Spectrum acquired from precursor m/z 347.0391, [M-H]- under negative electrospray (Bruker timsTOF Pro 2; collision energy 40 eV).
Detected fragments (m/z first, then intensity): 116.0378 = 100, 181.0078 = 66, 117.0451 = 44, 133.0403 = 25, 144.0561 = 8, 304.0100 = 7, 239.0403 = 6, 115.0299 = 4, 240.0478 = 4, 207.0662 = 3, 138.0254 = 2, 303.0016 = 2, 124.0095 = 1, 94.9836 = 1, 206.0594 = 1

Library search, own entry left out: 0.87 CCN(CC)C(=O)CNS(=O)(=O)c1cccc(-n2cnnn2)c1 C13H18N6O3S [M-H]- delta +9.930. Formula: C13H12N6O2S2. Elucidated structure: CSc1ccc(NS(=O)(=O)c2cccc(-n3cnnn3)c2)cn1.
